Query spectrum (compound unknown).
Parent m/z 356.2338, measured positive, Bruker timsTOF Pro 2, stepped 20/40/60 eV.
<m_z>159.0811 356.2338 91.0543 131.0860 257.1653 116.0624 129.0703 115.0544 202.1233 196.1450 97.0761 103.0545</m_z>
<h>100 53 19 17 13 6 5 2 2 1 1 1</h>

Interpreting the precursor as [M+H]+ gives M = 356.2338 - 1.0073, i.e. 355.2265 Da.
Considering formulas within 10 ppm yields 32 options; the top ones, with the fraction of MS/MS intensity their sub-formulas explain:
C12H31FN7O2P +1.2 ppm, 75%
C21H29N3O2 +1.5 ppm, 100%
C16H30ClN7 +3.9 ppm, 95%
C14H26FN9O +5.9 ppm, 100%
Coverage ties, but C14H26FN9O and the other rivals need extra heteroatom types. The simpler C21H29N3O2 is right (+1.5 ppm; RDBE 9).
MS2 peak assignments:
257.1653 C16H21N2O+, loss of C5H9NO
159.0811 C11H11O+, loss of C10H19N3O
131.0860 C10H11+, loss of C11H19N3O2
116.0624 C9H8+, loss of C12H22N3O2
91.0543 C7H7+, loss of C14H23N3O2; benzyl/tropylium
Bond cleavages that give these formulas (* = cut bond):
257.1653 *CN1CCN(C(=O)c2ccc3c(c2)CCCC3)CC1
159.0811 *C(=O)c1ccc2c(c1)CCCC2
131.0860 *c1ccc2c(c1)CCCC2
Formula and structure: C21H29N3O2; O=C(CN1CCN(C(=O)c2ccc3c(c2)CCCC3)CC1)N1CCCC1
